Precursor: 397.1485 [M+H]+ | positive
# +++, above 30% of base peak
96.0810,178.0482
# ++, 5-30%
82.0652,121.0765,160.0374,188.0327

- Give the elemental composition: C18H19F3N4O3
- Assigned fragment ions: 188.0327 C8H5F3NO+; 160.0374 C7H5F3N+; 121.0765 C7H9N2+; 96.0810 C6H10N+
- What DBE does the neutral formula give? 10
- Tentative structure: COCc1nnc(C23CCC2CCN3C(=O)Cc2cc(C(F)(F)F)ccn2)o1
- Which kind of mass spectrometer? Orbitrap ID-X
- CE: 60% (normalized)
